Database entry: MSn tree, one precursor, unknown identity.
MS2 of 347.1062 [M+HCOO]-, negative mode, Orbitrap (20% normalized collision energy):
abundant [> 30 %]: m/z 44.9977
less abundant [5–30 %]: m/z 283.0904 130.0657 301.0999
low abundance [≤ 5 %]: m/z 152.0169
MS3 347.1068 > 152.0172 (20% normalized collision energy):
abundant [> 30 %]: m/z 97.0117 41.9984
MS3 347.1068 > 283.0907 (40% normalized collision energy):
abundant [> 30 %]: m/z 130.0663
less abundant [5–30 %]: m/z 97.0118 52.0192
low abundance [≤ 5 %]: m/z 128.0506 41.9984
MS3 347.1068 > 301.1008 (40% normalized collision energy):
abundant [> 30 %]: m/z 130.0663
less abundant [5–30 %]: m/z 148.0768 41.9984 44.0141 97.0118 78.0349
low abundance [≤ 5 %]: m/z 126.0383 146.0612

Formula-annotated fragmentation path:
C17H19N2O4S- -(C10H13NO3)-> C7H6NOS-
C17H19N2O4S- -(CH4O3)-> C16H15N2OS-
C17H19N2O4S- -(CH2O2)-> C16H17N2O2S-
{"formula": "C16H18N2O2S", "smiles": "Cc1ccc(CNC(=O)NC2c3ccccc3CC2O)s1"}
